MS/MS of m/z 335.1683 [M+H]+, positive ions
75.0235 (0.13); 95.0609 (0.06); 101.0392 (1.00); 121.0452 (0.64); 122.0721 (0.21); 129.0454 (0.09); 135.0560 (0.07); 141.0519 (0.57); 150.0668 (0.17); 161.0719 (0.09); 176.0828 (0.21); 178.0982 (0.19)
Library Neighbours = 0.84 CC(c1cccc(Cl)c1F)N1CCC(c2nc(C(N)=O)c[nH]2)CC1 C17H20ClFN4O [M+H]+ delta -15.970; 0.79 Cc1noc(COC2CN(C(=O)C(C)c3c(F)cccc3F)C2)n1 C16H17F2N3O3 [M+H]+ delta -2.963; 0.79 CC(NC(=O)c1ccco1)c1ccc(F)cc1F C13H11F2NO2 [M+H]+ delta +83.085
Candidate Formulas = C17H20F2N4O (+1.5 ppm), C15H25F2N2O2P (-3.4 ppm), C20H19FN4 (+4.9 ppm), C10H17F3N10 (+6.1 ppm), C16H28Cl2N2O (+9.4 ppm); 39 CHNOPSFCl formulas within 10 ppm
Formula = C17H20F2N4O
Smiles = c1(C(N)=O)c[nH]c(C2CCN(C(C)c3c(F)cccc3F)CC2)n1
Instrument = Bruker timsTOF Pro 2
Collision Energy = 60 eV
Ccs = 175.9
